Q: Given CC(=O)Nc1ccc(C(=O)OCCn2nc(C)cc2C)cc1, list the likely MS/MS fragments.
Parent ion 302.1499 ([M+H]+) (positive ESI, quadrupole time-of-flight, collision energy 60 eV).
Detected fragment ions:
peakList = {
    65.040: 16,
    92.050: 77,
    120.045: 100,
    121.030: 7
}
